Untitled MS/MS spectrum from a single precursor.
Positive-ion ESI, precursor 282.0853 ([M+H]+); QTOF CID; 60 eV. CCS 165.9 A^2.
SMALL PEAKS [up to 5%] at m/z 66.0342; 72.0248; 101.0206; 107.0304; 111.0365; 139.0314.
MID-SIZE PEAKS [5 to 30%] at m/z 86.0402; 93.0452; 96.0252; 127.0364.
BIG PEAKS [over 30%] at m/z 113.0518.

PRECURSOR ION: C13H11F3N3O+
FORMULA: C13H10F3N3O
RDBE: 9
SMILES: O=C(NCc1cc(F)ccc1F)Nc1ccncc1F
